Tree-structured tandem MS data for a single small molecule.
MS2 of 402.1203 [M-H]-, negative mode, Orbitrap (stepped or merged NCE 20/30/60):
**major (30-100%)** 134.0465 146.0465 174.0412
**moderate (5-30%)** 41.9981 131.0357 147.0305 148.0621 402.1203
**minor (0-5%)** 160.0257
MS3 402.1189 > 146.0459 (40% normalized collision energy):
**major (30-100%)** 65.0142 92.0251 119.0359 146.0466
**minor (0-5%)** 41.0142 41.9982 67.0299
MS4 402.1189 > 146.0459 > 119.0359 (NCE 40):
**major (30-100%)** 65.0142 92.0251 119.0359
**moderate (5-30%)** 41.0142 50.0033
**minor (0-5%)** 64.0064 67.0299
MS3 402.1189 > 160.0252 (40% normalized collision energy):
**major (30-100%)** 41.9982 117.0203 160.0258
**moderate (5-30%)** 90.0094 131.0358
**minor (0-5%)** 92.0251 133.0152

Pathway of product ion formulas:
C21H16N5O4- -(C15H14O3)-> C6H2N5O-
- Anyone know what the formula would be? C21H17N5O4
- SMILES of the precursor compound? c1ccccc1C(OC(=O)Nc1ncnc2c1ncn2CC(=O)O)c1ccccc1
